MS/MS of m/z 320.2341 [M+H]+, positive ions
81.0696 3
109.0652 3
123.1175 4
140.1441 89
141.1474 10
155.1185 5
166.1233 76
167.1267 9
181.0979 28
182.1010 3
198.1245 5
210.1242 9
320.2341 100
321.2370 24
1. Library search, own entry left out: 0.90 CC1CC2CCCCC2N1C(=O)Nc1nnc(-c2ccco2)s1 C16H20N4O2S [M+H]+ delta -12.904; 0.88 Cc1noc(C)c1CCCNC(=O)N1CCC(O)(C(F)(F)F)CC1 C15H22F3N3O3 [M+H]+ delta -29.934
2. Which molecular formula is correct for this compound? C18H29N3O2
3. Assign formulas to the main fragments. 210.1242 C10H16N3O2+, 198.1245 C9H16N3O2+, 181.0979 C9H13N2O2+, 166.1233 C10H16NO+, 155.1185 C8H15N2O+, 140.1441 C9H18N+, 123.1175 C9H15+, 109.0652 C7H9O+
4. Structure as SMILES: CC1CN(C(=O)NCCCc2c(C)noc2C)C2CCCCC12
5. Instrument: Bruker timsTOF Pro 2
6. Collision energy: 20 eV
7. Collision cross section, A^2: 173.6
